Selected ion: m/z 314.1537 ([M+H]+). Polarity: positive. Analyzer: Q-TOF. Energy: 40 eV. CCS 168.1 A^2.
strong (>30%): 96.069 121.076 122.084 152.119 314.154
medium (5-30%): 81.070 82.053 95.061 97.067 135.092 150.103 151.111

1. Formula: C14H23N3O3S
2. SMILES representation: C1(CCS(=O)(=O)NCC2CCc3nccn3C2)CCCO1
